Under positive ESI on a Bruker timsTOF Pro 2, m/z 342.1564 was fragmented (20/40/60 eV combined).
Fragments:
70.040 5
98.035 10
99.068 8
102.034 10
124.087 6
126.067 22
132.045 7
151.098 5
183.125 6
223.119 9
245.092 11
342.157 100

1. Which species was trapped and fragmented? [M+H]+
2. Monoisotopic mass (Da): 341.1488
3. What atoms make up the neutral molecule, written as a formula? C17H19N5O3
4. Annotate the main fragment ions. 245.092 C13H13N2O3+, 223.119 C10H15N4O2+, 126.067 C5H8N3O+, 102.034 C7H4N+, 98.035 C3H4N3O+
5. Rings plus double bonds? 11
6. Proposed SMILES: CCn1cnnc1C1CN(C(=O)COc2ccc(C#N)cc2)CCO1
